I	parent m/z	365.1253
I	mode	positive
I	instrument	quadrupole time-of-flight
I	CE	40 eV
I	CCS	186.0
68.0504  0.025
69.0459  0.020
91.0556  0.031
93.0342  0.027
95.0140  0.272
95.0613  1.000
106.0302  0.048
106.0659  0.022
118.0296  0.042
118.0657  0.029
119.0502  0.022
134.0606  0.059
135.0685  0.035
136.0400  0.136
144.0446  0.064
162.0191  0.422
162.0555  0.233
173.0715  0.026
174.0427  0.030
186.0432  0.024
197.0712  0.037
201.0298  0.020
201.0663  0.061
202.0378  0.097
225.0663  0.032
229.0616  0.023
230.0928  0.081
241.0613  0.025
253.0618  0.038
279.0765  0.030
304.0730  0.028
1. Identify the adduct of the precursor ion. [M+H]+
2. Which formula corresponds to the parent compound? C19H16N4O4
3. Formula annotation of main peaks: 162.0555 C9H8NO2+; 162.0191 C8H4NO3+; 95.0613 C5H7N2+
4. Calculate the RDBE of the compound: 14
5. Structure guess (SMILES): O=C(Nc1cccc(OCCn2cccn2)c1)c1cc(-c2ccco2)on1
6. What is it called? 5-(furan-2-yl)-N-{3-[2-(1H-pyrazol-1-yl)ethoxy]phenyl}-1,2-oxazole-3-carboxamide
